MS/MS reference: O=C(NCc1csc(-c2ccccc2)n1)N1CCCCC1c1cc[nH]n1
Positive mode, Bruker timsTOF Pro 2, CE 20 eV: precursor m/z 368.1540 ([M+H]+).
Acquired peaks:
peak_mz 135.092 relInt 6 assignment C8H11N2+
peak_mz 152.119 relInt 100 assignment C8H14N3+
peak_mz 174.038 relInt 4 assignment C10H8NS+
peak_mz 178.098 relInt 4 assignment C9H12N3O+
peak_mz 217.044 relInt 10 assignment C11H9N2OS+
Collision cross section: 187.2
